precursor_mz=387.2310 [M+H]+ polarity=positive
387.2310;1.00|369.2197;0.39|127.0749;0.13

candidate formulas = C19H34N2O4S (-0.5 ppm), C14H29F3N6O3 (-4.1 ppm), C22H33F3S (-4.6 ppm); 31 CHNOPSFCl formulas within 5 ppm
formula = C19H34N2O4S
precursor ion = C19H35N2O4S+
fragments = 369.2197 C19H33N2O3S+, 127.0749 C7H11O2+
smiles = CC(C)(C)CCC1(O)CC(C(=O)N2CCOC3(CCS(=N)(=O)CC3)C2)C1
instrument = Orbitrap ID-X
collision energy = NCE 20
